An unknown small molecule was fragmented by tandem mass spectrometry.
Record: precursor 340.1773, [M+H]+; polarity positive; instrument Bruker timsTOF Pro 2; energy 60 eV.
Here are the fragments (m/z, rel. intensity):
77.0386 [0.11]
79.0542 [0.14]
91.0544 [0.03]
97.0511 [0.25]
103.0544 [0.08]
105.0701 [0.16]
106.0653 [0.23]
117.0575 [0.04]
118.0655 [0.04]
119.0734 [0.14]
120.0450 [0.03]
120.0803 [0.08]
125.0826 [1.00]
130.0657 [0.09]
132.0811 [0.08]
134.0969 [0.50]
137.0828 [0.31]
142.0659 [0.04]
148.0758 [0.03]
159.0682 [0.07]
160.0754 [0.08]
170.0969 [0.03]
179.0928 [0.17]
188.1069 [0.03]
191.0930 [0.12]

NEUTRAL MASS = 339.1695
FRAGMENTS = 137.0828 C6H9N4+; 134.0969 C9H12N+; 125.0826 C5H9N4+
DIAGNOSTIC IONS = 77.0386 = phenyl
FORMULA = C18H21N5O2
RDBE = 11
GROUPS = amide, lactam, benzene ring
SMILES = c1ccc(CC)cc1N1CC(C(=O)N2CCCn3ncnc32)CC1=O
NAME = 1-(3-ethylphenyl)-4-{4H,5H,6H,7H-[1,2,4]triazolo[1,5-a]pyrimidine-4-carbonyl}pyrrolidin-2-one
